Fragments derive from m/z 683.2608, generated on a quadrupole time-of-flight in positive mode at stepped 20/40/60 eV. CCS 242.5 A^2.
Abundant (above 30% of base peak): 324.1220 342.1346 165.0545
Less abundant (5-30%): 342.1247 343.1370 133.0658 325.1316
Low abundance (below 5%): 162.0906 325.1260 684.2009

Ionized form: [2M+H]+
Chemical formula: C19H19NO5
Exercise: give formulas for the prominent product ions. 342.1346 C19H20NO5+; 324.1220 C19H18NO4+; 165.0545 C9H9O3+
Structure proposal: O(C)c1ccc(CNC(=O)C2CCOc3ccccc32)cc1C(=O)O
